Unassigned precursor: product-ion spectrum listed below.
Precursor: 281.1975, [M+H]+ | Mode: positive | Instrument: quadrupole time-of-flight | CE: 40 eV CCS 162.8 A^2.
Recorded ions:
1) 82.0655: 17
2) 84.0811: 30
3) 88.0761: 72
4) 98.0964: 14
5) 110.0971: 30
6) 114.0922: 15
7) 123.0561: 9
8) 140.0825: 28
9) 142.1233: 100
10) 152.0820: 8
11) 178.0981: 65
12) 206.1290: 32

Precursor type [M+H]+; M(neutral) = 281.1975 - 1.0073 = 280.1902 Da.
Mass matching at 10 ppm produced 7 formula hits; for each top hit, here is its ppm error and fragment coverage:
C14H24N4O2 +1.1 ppm, 100%
C9H25ClN8 +4.1 ppm, 57%
C12H29N2O3P -4.8 ppm, 62%
C12H23F3N4 +9.8 ppm, 98%
Second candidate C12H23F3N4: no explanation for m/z 123.0561. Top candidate C14H24N4O2: C6H7N2O+.
C14H24N4O2 (+1.1 ppm, RDBE 5) gives the best fit to the product ions.
Subformula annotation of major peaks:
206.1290 C11H16N3O+, loss of C3H9NO
178.0981 C9H12N3O+, loss of C5H13NO
142.1233 C8H16NO+, loss of C6H9N3O
140.0825 C6H10N3O+, loss of C8H15NO
114.0922 C6H12NO+, loss of C8H13N3O
110.0971 C7H12N+, loss of C7H13N3O2
88.0761 C4H10NO+, loss of C10H15N3O
84.0811 C5H10N+, loss of C9H15N3O2; tetrahydropyridinium (piperidine type)
82.0655 C5H8N+, loss of C9H17N3O2
These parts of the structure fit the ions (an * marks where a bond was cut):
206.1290 *CCC(CC*)Nc1nc(C)cc(OC)n1
142.1233 *C1CCN(CCOC)CC1
140.0825 *Nc1nc(C)cc(OC)n1
110.0971 *CCN1CCC(*)CC1
With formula C14H24N4O2, the structure that explains the spectrum is COCCN1CCC(Nc2nc(C)cc(OC)n2)CC1.
